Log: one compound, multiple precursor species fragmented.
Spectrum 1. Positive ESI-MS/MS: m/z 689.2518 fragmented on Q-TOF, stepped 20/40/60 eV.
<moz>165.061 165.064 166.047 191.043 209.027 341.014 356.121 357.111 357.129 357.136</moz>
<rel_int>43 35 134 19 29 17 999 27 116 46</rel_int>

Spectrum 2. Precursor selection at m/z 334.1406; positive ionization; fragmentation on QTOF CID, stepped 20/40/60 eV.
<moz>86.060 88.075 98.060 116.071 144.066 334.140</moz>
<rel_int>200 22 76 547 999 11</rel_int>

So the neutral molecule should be 333.1313 from 689.2518 as [2M+Na]+; 333.1333 from 334.1406 as [M+H]+.
- Anyone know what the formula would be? C16H19N3O5
- Which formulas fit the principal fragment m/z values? from the [2M+Na]+ precursor, 356.121 C16H19N3NaO5+; 166.047 C6H9NNaO3+
- Translate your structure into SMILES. COc1cc(-c2noc(CN3CCOCC3C(=O)O)n2)ccc1C
